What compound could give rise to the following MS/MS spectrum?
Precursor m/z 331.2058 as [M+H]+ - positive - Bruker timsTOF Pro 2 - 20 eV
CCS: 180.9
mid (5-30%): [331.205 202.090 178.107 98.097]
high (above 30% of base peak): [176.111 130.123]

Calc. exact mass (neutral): 330.1977. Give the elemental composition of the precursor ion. C16H31N2O3S+. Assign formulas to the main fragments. 202.090 C9H16NO2S+, 176.111 C8H18NOS+, 130.123 C7H16NO+, 98.097 C6H12N+. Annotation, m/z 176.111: C8H18NOS+. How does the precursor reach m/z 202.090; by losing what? C7H15NO. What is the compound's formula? C16H30N2O3S. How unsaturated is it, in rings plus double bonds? 3. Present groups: urea. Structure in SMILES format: CCS(=O)C1CCCCC1NC(=O)NCCC1CCCCO1.
